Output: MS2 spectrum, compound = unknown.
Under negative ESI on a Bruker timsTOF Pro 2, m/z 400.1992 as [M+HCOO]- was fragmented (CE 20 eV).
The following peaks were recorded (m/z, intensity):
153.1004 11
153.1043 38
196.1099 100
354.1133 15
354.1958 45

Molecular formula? C19H25N5O2
Putative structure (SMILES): Cn1nc(CCNC(=O)N2CC(NC(=O)C3CCC3)C2)c2ccccc21
